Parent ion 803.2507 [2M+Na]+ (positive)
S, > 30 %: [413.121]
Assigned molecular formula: C19H17F3N4O2
Instrument: Bruker timsTOF Pro 2
Which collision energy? 20 eV
CCS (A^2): 267.6
